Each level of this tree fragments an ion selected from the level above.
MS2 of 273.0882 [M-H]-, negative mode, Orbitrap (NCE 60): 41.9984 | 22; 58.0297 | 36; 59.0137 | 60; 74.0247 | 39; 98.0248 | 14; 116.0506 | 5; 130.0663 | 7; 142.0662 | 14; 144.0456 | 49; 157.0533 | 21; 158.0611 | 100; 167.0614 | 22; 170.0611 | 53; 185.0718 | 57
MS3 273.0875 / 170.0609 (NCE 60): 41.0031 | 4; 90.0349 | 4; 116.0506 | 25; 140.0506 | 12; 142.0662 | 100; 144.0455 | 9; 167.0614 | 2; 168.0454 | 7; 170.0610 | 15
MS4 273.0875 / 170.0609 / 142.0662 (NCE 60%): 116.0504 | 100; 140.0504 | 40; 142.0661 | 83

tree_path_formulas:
C14H13N2O4-, minus C3H5NO3 gives C11H8NO-, minus CO gives C10H8N-
{"formula": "C14H14N2O4", "class": "Organic acids and derivatives > Carboxylic acids and derivatives > Amino acids, peptides, and analogues", "smiles": "CC(=O)NC(Cc1c[nH]c2ccccc(=O)c12)C(=O)O"}
